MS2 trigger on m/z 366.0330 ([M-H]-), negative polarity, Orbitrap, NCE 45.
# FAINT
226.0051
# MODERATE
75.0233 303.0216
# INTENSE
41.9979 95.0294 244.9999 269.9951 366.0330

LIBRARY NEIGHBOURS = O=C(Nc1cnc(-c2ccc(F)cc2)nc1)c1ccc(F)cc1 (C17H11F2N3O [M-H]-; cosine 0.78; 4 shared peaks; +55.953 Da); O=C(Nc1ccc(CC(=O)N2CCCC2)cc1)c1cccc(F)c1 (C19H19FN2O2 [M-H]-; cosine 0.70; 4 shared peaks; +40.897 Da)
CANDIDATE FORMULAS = C10H17ClF3N3O2S2 (0.0 ppm), C12H9N5O9 (+0.7 ppm), C20H11ClFNO3 (-2.4 ppm), C21H9N3O2S (-3.5 ppm), C12H18Cl2F3NO2S (+4.2 ppm); 78 CHNOPSFCl formulas within 5 ppm
FORMULA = C20H11ClFNO3
FRAGMENTS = 269.9951 C14H5ClNO3-, 226.0051 C13H5ClNO-, 95.0294 C6H4F-, 75.0233 C6H3-, 41.9979 CNO-
SMILES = c12cc(NC(=O)c3cccc(F)c3)ccc1c(=O)c1cccc(Cl)c1o2
